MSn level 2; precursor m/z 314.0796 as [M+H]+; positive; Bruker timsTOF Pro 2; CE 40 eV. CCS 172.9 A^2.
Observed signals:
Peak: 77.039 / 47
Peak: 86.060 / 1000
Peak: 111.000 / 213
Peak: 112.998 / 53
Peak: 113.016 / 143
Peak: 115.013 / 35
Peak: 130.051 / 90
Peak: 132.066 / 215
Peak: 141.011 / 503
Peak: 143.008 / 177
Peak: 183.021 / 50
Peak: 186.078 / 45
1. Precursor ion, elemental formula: C14H17ClNO5+
2. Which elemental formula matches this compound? C14H16ClNO5
3. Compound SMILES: O=C(O)C1COCCN1C(=O)CCOc1cccc(Cl)c1
4. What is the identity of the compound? 4-[3-(3-chlorophenoxy)propanoyl]morpholine-3-carboxylic acid
